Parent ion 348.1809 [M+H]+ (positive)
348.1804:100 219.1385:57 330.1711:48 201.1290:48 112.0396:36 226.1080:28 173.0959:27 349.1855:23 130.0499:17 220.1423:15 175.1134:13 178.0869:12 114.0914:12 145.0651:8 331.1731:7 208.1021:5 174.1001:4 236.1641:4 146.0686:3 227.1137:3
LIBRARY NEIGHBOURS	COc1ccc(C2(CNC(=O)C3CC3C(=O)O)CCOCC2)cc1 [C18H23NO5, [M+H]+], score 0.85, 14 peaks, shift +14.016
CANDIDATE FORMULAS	C19H25NO5 (+1.0 ppm), C17H27F2NO2S (+1.6 ppm), C20H21N5O (-2.8 ppm), C13H26N5O4P (+4.0 ppm), C13H23F2N7S (+9.4 ppm); 41 CHNOPSFCl formulas within 10 ppm
FORMULA	C19H25NO5
RDBE	8
SMILES	CCOc1ccc(C2(CNC(=O)C3CC3C(=O)O)CCOCC2)cc1
NAME	2-({[4-(4-ethoxyphenyl)oxan-4-yl]methyl}carbamoyl)cyclopropane-1-carboxylic acid
INSTRUMENT	Bruker timsTOF Pro 2
COLLISION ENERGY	20 eV
CCS	182.9
